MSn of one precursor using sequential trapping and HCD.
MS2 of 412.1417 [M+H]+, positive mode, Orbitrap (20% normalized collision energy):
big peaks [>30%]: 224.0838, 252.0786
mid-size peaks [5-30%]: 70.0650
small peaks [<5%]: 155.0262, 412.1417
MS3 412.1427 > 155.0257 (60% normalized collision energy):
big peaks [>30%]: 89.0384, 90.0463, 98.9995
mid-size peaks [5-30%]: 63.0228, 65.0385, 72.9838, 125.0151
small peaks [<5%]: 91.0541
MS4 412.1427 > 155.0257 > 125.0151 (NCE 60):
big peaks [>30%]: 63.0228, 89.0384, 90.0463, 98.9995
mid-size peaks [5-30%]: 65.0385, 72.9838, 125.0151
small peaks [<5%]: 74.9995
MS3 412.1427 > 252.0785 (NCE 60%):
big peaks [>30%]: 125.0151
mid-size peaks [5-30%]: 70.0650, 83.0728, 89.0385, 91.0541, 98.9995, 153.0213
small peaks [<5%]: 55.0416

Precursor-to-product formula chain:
C22H23ClN3O3+ -(C14H15N3O2)-> C8H8ClO+ -(CH2O)-> C7H6Cl+
C22H23ClN3O3+ -(C9H8N2O)-> C13H15ClNO2+
formula: C22H22ClN3O3
smiles: Cc1cccc(-c2noc(C3CCCN3C(=O)COc3ccc(Cl)cc3C)n2)c1
name: 2-(4-CHLORO-2-METHYLPHENOXY)-1-{2-[3-(3-METHYLPHENYL)-1,2,4-OXADIAZOL-5-YL]PYRROLIDIN-1-YL}ETHAN-1-ONE
